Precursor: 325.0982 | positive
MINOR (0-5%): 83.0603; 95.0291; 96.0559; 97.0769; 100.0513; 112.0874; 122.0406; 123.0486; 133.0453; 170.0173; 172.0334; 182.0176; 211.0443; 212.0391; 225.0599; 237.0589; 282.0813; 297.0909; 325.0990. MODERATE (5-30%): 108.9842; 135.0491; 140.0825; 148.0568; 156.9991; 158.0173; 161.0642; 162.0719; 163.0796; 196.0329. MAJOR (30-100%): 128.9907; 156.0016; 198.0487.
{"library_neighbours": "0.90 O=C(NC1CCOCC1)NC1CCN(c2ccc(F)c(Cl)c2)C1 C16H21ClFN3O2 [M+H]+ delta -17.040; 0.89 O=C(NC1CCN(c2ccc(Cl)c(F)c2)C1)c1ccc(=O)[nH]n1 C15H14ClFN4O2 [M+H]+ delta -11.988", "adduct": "[M+H]+", "neutral_mass": "324.0902", "formula": "C13H14ClFN6O", "fragments": "198.0487 C10H10ClFN+, 196.0329 C10H8ClFN+, 158.0173 C7H6ClFN+, 156.0016 C7H4ClFN+, 128.9907 C6H3ClF+", "groups": "amide, aniline nitrogen, benzene ring, pyrrolidine, aryl fluoride, aryl chloride", "smiles": "O=C(Cn1cnnn1)NC1CCN(c2ccc(Cl)c(F)c2)C1", "instrument": "Bruker timsTOF Pro 2", "collision_energy": "stepped 20/40/60 eV", "ccs": "177.7"}
